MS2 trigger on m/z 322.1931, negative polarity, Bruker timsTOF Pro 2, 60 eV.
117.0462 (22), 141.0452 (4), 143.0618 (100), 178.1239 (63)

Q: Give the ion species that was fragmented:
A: [M-H]-
Q: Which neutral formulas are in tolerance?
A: C12H27ClFN7 (+1.0 ppm), C20H25N3O (+1.9 ppm), C18H30NO2P (-3.2 ppm), C12H29N5O3S (+3.9 ppm), C15H25F4N3 (+5.9 ppm); 16 CHNOPSFCl formulas within 10 ppm
Q: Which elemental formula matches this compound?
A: C20H25N3O
Q: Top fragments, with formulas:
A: 178.1239 C11H16NO-; 143.0618 C9H7N2-; 117.0462 C7H5N2-
Q: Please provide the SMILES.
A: CC(NC(=O)C12CC3CC(CC(C3)C1)C2)c1nc2ccccc2[nH]1
